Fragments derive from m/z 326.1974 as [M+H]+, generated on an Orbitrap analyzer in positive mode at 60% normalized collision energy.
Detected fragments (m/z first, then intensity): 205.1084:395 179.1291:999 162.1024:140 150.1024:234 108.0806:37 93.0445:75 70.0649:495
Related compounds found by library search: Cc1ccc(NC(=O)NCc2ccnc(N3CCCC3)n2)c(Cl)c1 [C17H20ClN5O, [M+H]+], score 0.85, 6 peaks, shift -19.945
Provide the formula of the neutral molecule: C18H23N5O
Give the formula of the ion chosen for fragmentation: C18H24N5O+
Structure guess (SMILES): Cc1ccc(NC(=O)NCc2nccc(N3CCCC3)n2)c(C)c1
